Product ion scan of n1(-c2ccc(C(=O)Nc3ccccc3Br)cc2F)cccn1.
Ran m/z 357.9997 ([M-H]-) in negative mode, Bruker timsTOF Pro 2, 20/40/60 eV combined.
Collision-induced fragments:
S (above 30% of base peak)	78.9195 [Br-] 358.0000 [C16H10BrFN3O-]
M (5-30%)	114.0347 141.0442 [C9H5N2-] 161.0518 [C9H6FN2-]
